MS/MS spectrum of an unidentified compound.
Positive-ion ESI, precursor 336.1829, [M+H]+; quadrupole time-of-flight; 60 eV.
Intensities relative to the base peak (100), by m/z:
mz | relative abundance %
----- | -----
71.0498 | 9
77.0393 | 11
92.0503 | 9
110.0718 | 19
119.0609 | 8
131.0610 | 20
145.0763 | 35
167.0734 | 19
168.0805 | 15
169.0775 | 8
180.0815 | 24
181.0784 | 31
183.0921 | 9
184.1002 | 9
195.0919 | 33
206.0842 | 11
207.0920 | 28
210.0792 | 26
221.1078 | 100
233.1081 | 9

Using [M+H]+, the arithmetic 336.1829 - 1.0073 gives 335.1756 Da for M.
10 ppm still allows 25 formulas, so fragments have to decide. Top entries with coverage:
C16H22FN5O2 -0.4 ppm, 55%
C19H21N5O +3.0 ppm, 93%
C15H29NO5S -3.0 ppm, 63%
C11H25N7O3S +5.0 ppm, 79%
In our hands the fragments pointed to C19H21N5O: +3.0 ppm, RDBE 12.
Diagnostic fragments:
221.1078 C15H13N2+, loss of C4H9N3O
207.0920 C14H11N2+, loss of C5H11N3O
195.0919 C13H11N2+, loss of C6H11N3O
181.0784 C12H9N2+, loss of C7H13N3O
180.0815 C13H10N+, loss of C6H12N4O
167.0734 C12H9N+, loss of C7H13N4O
145.0763 C9H9N2+, loss of C10H13N3O
131.0610 C8H7N2+, loss of C11H15N3O
110.0718 C5H8N3+, loss of C14H14N2O
Here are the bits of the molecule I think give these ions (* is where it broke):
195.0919 *Nc1ccccc1N(C)c1ccccc1
181.0784 *Nc1ccccc1N(*)c1ccccc1
180.0815 *c1ccccc1N(C)c1ccccc1
167.0734 *c1ccccc1N(*)c1ccccc1
Everything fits CN(c1ccccc1)c1ccccc1NC(=O)CCCn1cncn1, a C19H21N5O molecule.
